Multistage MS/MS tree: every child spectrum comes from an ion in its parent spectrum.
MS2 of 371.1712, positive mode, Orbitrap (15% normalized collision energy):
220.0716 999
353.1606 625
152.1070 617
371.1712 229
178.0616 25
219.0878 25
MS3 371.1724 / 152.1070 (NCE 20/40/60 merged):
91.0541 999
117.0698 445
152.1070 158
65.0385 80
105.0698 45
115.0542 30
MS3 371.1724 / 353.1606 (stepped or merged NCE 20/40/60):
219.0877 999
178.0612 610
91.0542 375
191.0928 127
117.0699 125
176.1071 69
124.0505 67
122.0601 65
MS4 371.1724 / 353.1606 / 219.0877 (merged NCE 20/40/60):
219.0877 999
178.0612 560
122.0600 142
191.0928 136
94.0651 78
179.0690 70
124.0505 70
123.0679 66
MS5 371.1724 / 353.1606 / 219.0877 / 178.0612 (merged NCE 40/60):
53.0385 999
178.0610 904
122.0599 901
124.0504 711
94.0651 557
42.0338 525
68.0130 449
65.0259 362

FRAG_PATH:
C19H23N4O4+, minus C10H9N3O3 gives C9H14NO+
C19H23N4O4+, minus H2O gives C19H21N4O3+, minus C9H10O gives C10H11N4O2+, minus C2H3N gives C8H8N3O2+
Question: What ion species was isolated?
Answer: [M+H]+
Question: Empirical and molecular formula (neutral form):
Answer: C19H22N4O4
Question: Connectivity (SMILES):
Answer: Cc1[nH]c2cc(=O)[nH]n2c(=O)c1CCC(=O)NC(CO)Cc1ccccc1
